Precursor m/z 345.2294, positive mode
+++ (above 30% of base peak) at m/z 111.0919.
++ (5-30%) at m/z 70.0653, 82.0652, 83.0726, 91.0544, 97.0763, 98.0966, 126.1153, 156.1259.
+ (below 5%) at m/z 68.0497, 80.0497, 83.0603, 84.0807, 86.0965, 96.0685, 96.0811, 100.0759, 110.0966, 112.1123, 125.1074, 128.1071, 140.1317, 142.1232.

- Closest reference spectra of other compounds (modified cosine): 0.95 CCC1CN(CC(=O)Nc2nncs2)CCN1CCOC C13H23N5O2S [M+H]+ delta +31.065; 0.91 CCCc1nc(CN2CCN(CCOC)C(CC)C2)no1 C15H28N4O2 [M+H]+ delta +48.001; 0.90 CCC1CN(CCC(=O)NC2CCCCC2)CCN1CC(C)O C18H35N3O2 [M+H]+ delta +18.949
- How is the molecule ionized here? [M+H]+
- What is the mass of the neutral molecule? 344.2212
- What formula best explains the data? C19H28N4O2
- Annotated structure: CCC1CN(Cc2nc(Cc3ccccc3)no2)CCN1CCOC
- MS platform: Bruker timsTOF Pro 2
- Energy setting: 60 eV
- Collision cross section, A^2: 179.8
